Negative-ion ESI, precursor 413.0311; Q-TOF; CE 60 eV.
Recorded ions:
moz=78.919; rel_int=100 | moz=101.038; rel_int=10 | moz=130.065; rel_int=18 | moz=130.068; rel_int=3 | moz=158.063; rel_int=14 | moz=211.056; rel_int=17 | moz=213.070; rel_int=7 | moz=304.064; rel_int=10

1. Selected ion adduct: [M-H]-
2. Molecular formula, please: C20H16BrFN2O2
3. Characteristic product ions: 78.919 = bromide
4. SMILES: Cn1cc(C(=O)NC2CC2c2ccc(Br)c(F)c2)c2ccccc2c1=O
